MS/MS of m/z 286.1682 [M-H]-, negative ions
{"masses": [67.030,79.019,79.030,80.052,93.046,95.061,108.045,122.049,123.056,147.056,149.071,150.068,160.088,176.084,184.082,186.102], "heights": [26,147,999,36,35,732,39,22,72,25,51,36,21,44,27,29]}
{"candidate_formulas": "C12H22FN5O2 (-1.0 ppm), C15H21N5O (+3.0 ppm), C14H25NO5 (+7.7 ppm), C12H25N5OS (-8.7 ppm); 10 CHNOPSFCl formulas within 10 ppm", "formula": "C15H21N5O", "precursor_ion": "C15H20N5O-", "groups": "amide; piperidine; pyrazole", "smiles": "c1(C)c(C(=O)N2CCCCC2c2ccnn2C)n[nH]c1C", "instrument": "Bruker timsTOF Pro 2", "collision_energy": "60 eV"}
